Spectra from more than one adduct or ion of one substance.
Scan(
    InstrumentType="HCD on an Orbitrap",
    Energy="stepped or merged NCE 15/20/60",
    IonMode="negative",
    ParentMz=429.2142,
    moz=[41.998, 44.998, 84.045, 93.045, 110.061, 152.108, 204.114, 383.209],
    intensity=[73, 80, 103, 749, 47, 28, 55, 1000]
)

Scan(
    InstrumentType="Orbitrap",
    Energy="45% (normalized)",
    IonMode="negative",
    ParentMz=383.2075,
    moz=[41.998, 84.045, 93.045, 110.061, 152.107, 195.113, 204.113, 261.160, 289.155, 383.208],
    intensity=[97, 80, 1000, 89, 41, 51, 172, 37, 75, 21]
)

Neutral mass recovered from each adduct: 384.2160 from 429.2142 as [M+HCOO]-; 384.2148 from 383.2075 as [M-H]-.
formula	C21H28N4O3
fragments	from the [M+HCOO]- precursor, 383.209 C21H27N4O3-; 204.114 C11H14N3O-; 93.045 C5H5N2-; 84.045 C4H6NO-; 41.998 CNO-
smiles	O=C(Nc1ccccn1)C1CCN(C(=O)C2CCN(C(=O)C3CC3)CC2)CC1
